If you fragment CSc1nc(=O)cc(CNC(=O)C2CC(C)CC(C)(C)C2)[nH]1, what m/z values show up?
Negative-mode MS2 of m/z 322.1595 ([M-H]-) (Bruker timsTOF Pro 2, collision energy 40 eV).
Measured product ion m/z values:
(170.040,100) | (322.159,48) | (122.036,20) | (154.008,7) | (124.051,7) | (140.004,7) | (141.012,4) | (204.139,3)
Collision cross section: 200.0
